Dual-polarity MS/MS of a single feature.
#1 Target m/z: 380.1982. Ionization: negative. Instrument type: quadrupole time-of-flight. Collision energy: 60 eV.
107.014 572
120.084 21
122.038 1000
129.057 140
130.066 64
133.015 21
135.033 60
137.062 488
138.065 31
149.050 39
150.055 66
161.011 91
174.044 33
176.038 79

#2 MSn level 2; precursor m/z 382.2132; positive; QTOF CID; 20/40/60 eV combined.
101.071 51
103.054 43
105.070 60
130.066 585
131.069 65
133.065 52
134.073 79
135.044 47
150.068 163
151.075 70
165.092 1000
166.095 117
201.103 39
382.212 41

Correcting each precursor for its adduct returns 381.2055 from 380.1982 as [M-H]-, 381.2059 from 382.2132 as [M+H]+.
Formula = C22H27N3O3
Fragments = from the [M-H]- precursor, 137.062 C8H9O2-, 130.066 C9H8N-
Smiles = CCN(Cc1ccc2[nH]ccc2c1)C(=O)NC(C)c1ccc(OC)c(OC)c1
Name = 1-[1-(3,4-dimethoxyphenyl)ethyl]-3-ethyl-3-[(1H-indol-5-yl)methyl]urea
